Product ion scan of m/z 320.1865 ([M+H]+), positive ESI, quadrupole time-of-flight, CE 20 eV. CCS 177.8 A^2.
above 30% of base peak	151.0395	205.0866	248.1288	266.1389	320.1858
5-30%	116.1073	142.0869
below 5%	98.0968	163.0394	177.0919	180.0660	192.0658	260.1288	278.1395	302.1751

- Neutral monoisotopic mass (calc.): 319.1784
- Candidate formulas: C19H21N5 (-1.5 ppm), C18H25NO4 (+2.7 ppm), C8H23F2N7O4 (+4.0 ppm), C8H24ClF2N9 (-6.0 ppm), C13H23F2N5O2 (-8.6 ppm); 19 CHNOPSFCl formulas within 10 ppm
- Which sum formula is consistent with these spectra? C18H25NO4
- Inferred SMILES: C1CN(C(=O)c2ccc(OC)cc2OCC2CC2)CCC1(C)O
- Any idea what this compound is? 1-[2-(cyclopropylmethoxy)-4-methoxybenzoyl]-4-methylpiperidin-4-ol
